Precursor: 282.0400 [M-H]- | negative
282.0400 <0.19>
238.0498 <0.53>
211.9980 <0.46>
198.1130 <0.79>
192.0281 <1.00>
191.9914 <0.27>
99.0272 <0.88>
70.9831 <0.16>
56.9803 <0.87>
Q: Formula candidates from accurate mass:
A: C13H11F2NO2S (-2.0 ppm), C7H10F5NO5 (-2.3 ppm), C11H5F4N5 (-2.9 ppm), C8H14FN3O3S2 (+4.3 ppm); 20 CHNOPSFCl formulas within 5 ppm
Q: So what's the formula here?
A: C13H11F2NO2S
Q: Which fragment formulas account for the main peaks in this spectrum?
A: 238.0498 C12H10F2NS-
Q: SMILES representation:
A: CC(C)(C(=O)O)c1csc(-c2cc(F)ccc2F)n1
Q: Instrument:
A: Orbitrap ID-X
Q: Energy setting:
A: NCE 15/20/60 merged
